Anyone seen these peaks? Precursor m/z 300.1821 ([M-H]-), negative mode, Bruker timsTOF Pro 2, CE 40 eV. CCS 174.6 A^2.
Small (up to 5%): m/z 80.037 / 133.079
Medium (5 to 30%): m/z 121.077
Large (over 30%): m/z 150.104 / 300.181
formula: C16H23N5O
smiles: CCn1nc(C)c(C(=O)N2CCCC(c3ncc[nH]3)C2)c1C
